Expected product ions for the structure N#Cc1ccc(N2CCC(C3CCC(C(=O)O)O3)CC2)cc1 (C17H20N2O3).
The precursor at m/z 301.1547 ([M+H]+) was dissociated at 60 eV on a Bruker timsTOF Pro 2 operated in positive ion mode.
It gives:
DOMINANT (> 30 %): 131.061 [C8H7N2+], 129.045 [C8H5N2+], 102.034 [C7H4N+]. INTERMEDIATE (5–30 %): 145.077 [C9H9N2+], 104.050 [C7H6N+], 91.055 [C7H7+], 79.055 [C6H7+], 77.040 [C6H5+].
CCS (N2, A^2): 170.2
